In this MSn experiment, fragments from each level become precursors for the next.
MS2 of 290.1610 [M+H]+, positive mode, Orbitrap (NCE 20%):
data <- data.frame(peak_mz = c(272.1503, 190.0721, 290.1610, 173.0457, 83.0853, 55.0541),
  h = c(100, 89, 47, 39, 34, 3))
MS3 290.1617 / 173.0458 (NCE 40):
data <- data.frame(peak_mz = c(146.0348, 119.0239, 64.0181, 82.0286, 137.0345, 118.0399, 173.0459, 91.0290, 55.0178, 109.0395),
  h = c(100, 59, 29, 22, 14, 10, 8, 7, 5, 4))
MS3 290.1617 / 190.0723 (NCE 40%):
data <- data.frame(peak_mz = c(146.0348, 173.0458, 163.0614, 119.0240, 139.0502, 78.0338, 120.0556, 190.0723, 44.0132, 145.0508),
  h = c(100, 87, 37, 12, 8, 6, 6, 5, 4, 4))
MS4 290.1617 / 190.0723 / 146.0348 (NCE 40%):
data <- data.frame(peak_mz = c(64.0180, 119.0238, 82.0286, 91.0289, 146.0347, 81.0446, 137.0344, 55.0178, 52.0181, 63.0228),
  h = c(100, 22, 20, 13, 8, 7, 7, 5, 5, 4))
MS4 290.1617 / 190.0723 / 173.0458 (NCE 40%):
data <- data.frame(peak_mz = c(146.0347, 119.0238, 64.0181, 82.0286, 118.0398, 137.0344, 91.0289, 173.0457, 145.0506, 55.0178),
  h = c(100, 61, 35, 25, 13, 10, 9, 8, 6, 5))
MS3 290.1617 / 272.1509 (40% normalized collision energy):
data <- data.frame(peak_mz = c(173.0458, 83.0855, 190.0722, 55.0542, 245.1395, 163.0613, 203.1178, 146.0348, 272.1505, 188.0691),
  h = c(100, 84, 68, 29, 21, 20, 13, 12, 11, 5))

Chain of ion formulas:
C14H20N5O2+, minus C6H15NO gives C8H5N4O+
C14H20N5O2+, minus C6H12O gives C8H8N5O+, minus CH4N2 gives C7H4N3O+
C14H20N5O2+, minus C6H12O gives C8H8N5O+, minus H3N gives C8H5N4O+
C14H20N5O2+, minus H2O gives C14H18N5O+
Question: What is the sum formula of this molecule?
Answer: C14H19N5O2
Question: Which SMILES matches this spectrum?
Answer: CC(C)(O)C(C)(C)NC(=O)c1ccc(-n2cncn2)nc1
